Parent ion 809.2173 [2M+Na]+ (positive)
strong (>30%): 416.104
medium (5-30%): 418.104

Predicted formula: C21H19N3O3S
Instrument: Bruker timsTOF Pro 2
Which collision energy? stepped 20/40/60 eV
CCS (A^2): 281.2
